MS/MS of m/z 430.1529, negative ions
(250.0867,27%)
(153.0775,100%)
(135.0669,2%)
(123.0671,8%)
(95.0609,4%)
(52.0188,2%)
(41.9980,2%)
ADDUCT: [M-H]-
FORMULA: C23H21N5O4
RDBE: 16
SMILES: COC(=O)c1cccc(C#Cc2cccc(NC(=O)N3CCn4nnc(CO)c4C3)c2)c1
INSTRUMENT: Orbitrap ID-X
COLLISION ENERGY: 30% (normalized)
